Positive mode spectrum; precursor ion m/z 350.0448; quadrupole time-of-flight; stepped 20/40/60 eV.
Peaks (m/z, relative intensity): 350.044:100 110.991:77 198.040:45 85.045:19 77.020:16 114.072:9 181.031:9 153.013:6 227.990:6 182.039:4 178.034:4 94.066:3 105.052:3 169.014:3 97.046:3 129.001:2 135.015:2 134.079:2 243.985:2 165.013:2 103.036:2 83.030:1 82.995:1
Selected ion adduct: [M+H]+
Which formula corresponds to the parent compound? C12H13F2N3O3S2
Assigned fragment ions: 105.052 C5H7F2+, 85.045 C5H6F+, 77.020 C3H3F2+
What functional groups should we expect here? sulfonamide, thiophene
Connectivity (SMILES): O=S(=O)(CCC1CC1(F)F)NCc1noc(-c2cccs2)n1
